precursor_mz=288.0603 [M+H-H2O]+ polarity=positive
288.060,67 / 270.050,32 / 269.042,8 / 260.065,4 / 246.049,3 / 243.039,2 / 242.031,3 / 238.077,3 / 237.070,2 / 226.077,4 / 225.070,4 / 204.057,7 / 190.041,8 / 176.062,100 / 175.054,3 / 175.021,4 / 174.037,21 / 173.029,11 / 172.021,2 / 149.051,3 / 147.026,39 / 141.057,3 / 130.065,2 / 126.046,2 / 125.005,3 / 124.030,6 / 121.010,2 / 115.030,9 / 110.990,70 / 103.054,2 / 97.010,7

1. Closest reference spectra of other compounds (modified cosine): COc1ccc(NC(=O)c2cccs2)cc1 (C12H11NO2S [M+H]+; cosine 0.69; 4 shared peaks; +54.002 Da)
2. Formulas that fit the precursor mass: C8H20ClN3O3S2 (+0.4 ppm), C14H12FN3O2S (+0.5 ppm), C14H9F6N (-1.1 ppm), C13H14ClF2NO3 (+1.8 ppm), C12H14F2NO4P (+2.4 ppm); 27 CHNOPSFCl formulas within 5 ppm
3. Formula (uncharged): C14H12FN3O2S
4. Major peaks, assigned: 270.050 C14H9FN3S+, 176.062 C9H7FN3+, 147.026 C9H7S+
5. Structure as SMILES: OC(CNc1ncc(F)cn1)c1ccc(-c2cccs2)o1
6. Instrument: Orbitrap ID-X
7. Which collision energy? NCE 15/20/30/60 merged
